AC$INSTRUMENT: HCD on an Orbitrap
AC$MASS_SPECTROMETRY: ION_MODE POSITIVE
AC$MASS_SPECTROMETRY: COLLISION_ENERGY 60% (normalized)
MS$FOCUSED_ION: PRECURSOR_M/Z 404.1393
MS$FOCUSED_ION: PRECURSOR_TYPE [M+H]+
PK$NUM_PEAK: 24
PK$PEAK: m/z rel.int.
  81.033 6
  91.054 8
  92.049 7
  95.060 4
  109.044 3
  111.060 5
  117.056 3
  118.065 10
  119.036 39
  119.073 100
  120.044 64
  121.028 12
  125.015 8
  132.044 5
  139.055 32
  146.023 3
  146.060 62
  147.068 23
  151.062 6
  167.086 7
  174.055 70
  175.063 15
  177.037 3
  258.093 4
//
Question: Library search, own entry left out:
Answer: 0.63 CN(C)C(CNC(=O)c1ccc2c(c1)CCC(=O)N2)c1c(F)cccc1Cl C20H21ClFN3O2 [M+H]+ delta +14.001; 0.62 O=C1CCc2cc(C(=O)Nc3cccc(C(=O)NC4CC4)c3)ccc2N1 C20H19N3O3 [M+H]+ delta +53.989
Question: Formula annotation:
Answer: C23H18FN3O3
Question: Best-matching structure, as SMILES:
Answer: c1(NC(=O)C(C)Oc2ccccc2F)ccc(-c2nc(-c3ccccc3)no2)cc1
